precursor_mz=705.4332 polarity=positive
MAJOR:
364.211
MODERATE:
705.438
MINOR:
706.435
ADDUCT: [2M+Na]+
NEUTRAL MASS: 341.2216
FORMULA: C19H27N5O
INSTRUMENT: Bruker timsTOF Pro 2
COLLISION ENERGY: 20 eV
CCS: 282.0
